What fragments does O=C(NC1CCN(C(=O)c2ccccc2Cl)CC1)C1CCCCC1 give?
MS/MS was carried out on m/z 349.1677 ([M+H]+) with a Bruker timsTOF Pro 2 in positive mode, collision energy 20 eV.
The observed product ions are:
above 30% of base peak	239.095 349.168
5-30%	83.087 138.995 222.069
Collision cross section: 185.7
